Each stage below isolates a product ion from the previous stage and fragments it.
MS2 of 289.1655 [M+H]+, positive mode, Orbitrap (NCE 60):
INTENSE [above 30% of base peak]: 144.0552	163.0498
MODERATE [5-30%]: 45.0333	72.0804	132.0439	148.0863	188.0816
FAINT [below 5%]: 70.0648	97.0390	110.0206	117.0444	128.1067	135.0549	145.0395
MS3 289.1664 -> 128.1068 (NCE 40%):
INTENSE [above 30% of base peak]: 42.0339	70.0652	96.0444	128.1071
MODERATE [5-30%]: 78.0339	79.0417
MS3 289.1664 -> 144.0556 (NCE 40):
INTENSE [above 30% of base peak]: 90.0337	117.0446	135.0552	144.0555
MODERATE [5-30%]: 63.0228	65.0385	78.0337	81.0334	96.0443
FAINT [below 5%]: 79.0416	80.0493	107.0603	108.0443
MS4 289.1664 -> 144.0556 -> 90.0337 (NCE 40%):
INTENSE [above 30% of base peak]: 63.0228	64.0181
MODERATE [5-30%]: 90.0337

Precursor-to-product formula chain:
C15H21N4O2+ -(C8H7N3O)-> C7H14NO+
C15H21N4O2+ -(C7H15NO2)-> C8H6N3+ -(C2H2N2)-> C6H4N+
formula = C15H20N4O2
smiles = CC1COCCN1CCNC(=O)c1cn2ccccc2n1
